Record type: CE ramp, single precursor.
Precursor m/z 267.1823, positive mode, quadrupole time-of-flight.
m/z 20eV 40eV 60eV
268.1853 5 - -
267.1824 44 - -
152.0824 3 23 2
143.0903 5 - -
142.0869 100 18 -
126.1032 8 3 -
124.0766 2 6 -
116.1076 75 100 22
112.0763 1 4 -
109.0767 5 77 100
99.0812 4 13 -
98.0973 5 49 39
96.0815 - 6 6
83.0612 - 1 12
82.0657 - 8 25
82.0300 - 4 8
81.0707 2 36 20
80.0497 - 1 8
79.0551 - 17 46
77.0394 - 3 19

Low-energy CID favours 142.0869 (C7H12NO2+), whereas high-energy CID favours 109.0767 (C6H9N2+).
Which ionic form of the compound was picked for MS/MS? [M+H]+. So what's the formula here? C13H22N4O2. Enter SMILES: c1(CCNC(=O)N2CCC(CO)CC2)cnn(C)c1.
